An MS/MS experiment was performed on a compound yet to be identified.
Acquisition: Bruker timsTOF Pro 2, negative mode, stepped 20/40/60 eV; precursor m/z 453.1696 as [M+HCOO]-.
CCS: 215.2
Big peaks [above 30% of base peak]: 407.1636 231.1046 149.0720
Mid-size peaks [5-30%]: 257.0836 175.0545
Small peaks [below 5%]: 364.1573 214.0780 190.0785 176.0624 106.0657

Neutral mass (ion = [M+HCOO]-): 453.1696 - 44.9982 = 408.1714 Da.
Taking C21H21FN6O2 from the 137 candidates at 10 ppm (+1.0 ppm error, RDBE 14).
Main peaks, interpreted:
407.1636 C21H20FN6O2-, loss of formic acid from the adduct (CH2O2)
231.1046 C12H12FN4-, loss of C10H10N2O4
214.0780 C12H9FN3-, loss of C10H13N3O4
149.0720 C8H9N2O-, loss of C14H13FN4O3
Suggested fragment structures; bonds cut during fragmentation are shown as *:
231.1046 *NC1CCc2nnc(-c3ccc(F)cc3)n2C1
214.0780 *C1CCc2nnc(-c3ccc(F)cc3)n2C1
149.0720 *Nc1ccc(C)c(C(N)=O)c1
The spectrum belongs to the C21H21FN6O2 compound Cc1ccc(NC(=O)NC2CCc3nnc(-c4ccc(F)cc4)n3C2)cc1C(N)=O.
